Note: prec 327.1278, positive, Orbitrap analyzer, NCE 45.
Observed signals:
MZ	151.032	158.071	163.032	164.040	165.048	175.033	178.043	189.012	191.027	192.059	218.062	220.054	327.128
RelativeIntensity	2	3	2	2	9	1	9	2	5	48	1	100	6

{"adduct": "[M+H]+", "formula": "C17H18N4OS", "smiles": "CN(C)c1ccnc2sc(C(=O)NCc3ccccc3)c(N)c12"}
